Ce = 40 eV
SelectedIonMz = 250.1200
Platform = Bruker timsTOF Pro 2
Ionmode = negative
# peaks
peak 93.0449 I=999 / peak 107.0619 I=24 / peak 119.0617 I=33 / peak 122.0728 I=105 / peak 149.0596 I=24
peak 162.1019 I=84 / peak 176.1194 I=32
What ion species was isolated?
[M-H]-
Neutral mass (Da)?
251.1270
Q: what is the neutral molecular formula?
C12H17N3O3
Groups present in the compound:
carboxylic acid; amide; pyrimidine
Give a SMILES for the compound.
CCC(C)N(CC(=O)O)C(=O)c1ccnc(C)n1
